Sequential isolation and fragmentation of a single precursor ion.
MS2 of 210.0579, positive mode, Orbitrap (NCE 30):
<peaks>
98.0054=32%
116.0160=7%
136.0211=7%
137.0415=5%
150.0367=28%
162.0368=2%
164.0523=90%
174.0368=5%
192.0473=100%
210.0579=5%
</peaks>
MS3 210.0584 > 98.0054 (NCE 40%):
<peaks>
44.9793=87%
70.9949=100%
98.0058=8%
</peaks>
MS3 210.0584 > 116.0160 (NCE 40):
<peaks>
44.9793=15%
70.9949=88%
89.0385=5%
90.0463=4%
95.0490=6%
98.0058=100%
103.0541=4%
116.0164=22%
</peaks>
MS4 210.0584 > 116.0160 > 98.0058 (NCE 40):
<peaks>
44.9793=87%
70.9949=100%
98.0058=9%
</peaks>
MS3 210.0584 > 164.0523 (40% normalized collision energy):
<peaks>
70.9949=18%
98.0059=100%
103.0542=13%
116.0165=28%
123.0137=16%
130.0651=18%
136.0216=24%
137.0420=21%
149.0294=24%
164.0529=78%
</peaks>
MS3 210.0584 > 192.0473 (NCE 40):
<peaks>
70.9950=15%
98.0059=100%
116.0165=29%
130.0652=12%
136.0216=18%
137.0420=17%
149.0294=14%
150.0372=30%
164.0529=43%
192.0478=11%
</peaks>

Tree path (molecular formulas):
C10H12NO2S+ -(C6H8O2)-> C4H4NS+
C10H12NO2S+ -(CH2O2)-> C9H10NS+
C10H12NO2S+ -(H2O)-> C10H10NOS+
Adduct: [M+H]+
Formula: C10H11NO2S
Smiles: O=C(O)C1C2CCC1(c1cscn1)C2
